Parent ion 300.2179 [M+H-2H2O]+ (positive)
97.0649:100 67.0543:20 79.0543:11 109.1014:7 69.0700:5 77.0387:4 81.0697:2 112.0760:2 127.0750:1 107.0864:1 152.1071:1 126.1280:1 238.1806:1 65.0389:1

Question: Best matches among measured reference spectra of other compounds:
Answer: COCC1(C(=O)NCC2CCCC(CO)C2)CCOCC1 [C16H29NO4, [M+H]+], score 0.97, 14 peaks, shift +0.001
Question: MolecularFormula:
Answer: C17H29N5O2
Question: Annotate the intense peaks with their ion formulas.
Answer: 97.0649 C4H7N3+; 79.0543 C6H7+; 77.0387 C6H5+; 69.0700 C5H9+; 67.0543 C5H7+
Question: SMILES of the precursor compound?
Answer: CC1CC(CNC(=O)N2CCn3c(C(C)C)nnc3C2C)C(C)O1
Question: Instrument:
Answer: Bruker timsTOF Pro 2
Question: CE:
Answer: 40 eV
Question: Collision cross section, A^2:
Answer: 170.9
